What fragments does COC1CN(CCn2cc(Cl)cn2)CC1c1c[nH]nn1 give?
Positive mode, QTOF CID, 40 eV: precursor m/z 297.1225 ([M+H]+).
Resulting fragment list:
5-30%: 93.0575 [C6H7N+],106.0657 [C7H8N+]
>30%: 80.0499 [C5H6N+],92.0501 [C6H6N+],94.0657 [C6H8N+],108.0688 [C6H8N2+],163.0986 [C8H11N4+],195.1241 [C9H15N4O+]
Ion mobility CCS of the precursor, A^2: 165.8
